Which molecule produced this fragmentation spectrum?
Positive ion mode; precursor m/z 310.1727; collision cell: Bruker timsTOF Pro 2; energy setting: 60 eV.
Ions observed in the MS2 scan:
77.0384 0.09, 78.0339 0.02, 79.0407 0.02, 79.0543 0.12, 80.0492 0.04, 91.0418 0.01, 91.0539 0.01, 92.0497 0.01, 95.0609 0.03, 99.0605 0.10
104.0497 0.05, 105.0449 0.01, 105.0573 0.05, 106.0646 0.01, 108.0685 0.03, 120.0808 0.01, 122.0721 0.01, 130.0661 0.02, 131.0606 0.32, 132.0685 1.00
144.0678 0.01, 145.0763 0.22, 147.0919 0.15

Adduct [M+H]+ -> M = 310.1727 - 1.0073 = 309.1654 Da
Mass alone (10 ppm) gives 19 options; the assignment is C16H21F2N3O, error +0.5 ppm, RDBE 7.
Proposed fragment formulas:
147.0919 C9H11N2+, loss of C7H11F2NO
145.0763 C9H9N2+, loss of C7H13F2NO
132.0685 C8H8N2+, loss of C8H14F2NO
131.0606 C8H7N2+, loss of C8H15F2NO
105.0573 C7H7N+, loss of C9H15F2N2O
104.0497 C7H6N+, loss of C9H16F2N2O
99.0605 C6H8F+, loss of C10H14FN3O
79.0543 C6H7+, loss of C10H15F2N3O
77.0384 C6H5+, loss of C10H17F2N3O
Possible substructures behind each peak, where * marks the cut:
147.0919 *C(c1nccc(C)n1)C1CC1
145.0763 *C(c1nccc(C)n1)C1CC1
132.0685 *c1ccnc(C(*)C2CC2)n1
131.0606 *c1ccnc(C(*)C2CC2)n1
On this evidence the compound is N-[cyclopropyl(4-methylpyrimidin-2-yl)methyl]-4,4-difluorocyclohexane-1-carboxamide (C16H21F2N3O), SMILES Cc1ccnc(C(NC(=O)C2CCC(F)(F)CC2)C2CC2)n1.
